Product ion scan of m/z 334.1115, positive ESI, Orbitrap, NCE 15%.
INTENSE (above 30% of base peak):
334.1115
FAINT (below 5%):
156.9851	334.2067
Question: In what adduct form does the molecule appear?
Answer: [M+H]+
Question: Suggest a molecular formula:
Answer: C17H17ClFN3O
Question: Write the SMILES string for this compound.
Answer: Cc1ccncc1N1CCN(C(=O)c2cc(Cl)ccc2F)CC1
